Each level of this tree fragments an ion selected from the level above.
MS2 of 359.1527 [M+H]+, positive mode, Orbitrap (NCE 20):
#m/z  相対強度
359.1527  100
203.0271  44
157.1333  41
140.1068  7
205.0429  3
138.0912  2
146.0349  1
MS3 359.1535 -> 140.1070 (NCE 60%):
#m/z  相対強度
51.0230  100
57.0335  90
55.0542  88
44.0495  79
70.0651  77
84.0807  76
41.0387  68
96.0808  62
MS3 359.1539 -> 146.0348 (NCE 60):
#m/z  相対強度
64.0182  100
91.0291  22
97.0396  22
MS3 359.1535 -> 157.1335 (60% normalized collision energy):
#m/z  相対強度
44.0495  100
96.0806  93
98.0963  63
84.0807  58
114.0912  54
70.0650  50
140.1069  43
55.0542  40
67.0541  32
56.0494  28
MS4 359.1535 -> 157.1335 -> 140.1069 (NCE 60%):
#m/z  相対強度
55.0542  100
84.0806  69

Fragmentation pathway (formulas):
C18H23N4O2S+ -(C10H9N3OS)-> C8H14NO+
C18H23N4O2S+ -(C10H6N2OS)-> C8H17N2O+ -(H3N)-> C8H14NO+
formula: C18H22N4O2S
smiles: O=C(Cc1csc(-c2ccccn2)n1)NCC1CN2CCCC2CO1
